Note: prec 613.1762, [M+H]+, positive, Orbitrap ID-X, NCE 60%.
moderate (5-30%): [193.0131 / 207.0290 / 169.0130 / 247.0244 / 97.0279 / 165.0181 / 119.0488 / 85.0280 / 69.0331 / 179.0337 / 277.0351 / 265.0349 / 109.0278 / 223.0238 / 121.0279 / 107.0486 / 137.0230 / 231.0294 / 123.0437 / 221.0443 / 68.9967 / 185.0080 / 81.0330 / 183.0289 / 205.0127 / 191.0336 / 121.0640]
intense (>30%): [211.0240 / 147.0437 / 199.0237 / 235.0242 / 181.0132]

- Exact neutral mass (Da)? 612.1690
- Precursor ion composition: C27H33O16+
- Assign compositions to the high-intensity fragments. 235.0242 C11H7O6+; 211.0240 C9H7O6+; 199.0237 C8H7O6+; 193.0131 C9H5O5+; 181.0132 C8H5O5+
- Label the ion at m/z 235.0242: C11H7O6+
- what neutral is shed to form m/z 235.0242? C16H26O10
- Formula: C27H32O16
- Rings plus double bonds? 12
- Likely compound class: Organooxygen compounds / Carbohydrates and carbohydrate conjugates
- Predicted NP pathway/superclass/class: Shikimates and Phenylpropanoids > Flavonoids
- Substructure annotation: ketone; phenol; alcohol; benzene ring
- What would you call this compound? Hydroxysafflor Yellow A
- Resolved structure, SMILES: O=C1C(=C(O)C=Cc2ccc(O)cc2)C(O)=C(C2OC(CO)C(O)C(O)C2O)C(=O)C1(O)C1OC(CO)C(O)C(O)C1O
- Which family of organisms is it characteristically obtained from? Asteraceae
